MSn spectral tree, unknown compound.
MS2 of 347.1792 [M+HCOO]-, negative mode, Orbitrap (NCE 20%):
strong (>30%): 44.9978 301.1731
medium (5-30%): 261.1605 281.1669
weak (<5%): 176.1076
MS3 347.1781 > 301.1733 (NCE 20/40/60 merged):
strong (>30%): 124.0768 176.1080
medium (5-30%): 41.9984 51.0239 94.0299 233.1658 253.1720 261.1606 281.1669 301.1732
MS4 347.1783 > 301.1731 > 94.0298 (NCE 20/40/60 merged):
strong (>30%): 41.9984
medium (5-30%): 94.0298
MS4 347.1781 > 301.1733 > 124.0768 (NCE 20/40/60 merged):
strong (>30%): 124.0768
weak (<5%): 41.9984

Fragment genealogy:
C16H25F2N2O4- -(CH2O2)-> C15H23F2N2O2- -(C10H19F2NO)-> C5H4NO-
C16H25F2N2O4- -(CH2O2)-> C15H23F2N2O2- -(C8H13F2NO)-> C7H10NO-
Formula	C15H24F2N2O2
Smiles	CC(C)NC(=O)C1CCCC(NC(=O)C2C(C)C2(F)F)C1
